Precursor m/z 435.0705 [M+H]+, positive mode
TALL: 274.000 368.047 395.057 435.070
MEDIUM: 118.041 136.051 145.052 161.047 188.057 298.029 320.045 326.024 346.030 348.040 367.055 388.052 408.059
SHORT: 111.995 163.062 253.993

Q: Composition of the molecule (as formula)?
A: C17H10ClF3N8O
Q: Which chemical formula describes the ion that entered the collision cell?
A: C17H11ClF3N8O+
Q: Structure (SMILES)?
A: O=C(Nc1ccc(-n2nccn2)nc1)c1cnn(-c2ncccc2Cl)c1C(F)(F)F
Q: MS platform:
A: Bruker timsTOF Pro 2
Q: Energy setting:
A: 40 eV
Q: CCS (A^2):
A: 195.7
